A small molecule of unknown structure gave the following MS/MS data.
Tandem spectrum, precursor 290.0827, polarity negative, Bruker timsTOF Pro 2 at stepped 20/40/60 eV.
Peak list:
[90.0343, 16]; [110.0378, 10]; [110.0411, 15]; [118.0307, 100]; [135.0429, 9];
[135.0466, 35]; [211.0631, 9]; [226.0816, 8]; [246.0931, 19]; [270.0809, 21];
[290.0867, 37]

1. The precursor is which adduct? [M-H]-
2. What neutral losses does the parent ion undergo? FH (hydrogen fluoride) to 270.0809, CO2 (carbon dioxide) to 246.0931
3. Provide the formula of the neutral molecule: C15H14FNO4
4. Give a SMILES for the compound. CCc1cc(C)c(C(=O)Nc2cc(C(=O)O)ccc2F)o1
